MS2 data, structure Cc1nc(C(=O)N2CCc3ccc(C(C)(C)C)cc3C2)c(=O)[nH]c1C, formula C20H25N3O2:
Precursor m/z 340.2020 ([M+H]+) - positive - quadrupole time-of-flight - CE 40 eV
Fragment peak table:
major, above 30% of base peak: 123.056 [C6H7N2O+] / 151.051 [C7H7N2O2+] / 188.144 [C13H18N+] / 190.160 [C13H20N+]
moderate, 5-30%: 82.030 [C4H4NO+] / 95.061 [C5H7N2+] / 125.072 [C6H9N2O+] / 134.097 [C9H12N+] / 161.133 [C12H17+] / 173.127
minor, below 5%: 96.046 / 117.071 [C9H9+] / 141.066 / 340.202 [C20H26N3O2+]
